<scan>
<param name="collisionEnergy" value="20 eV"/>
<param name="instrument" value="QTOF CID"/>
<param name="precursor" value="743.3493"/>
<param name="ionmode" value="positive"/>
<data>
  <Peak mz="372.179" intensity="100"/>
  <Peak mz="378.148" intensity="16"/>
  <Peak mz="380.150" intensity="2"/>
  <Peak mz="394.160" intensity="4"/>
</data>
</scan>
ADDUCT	[2M+H]+
NEUTRAL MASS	371.1708
FORMULA	C19H24F3NO3
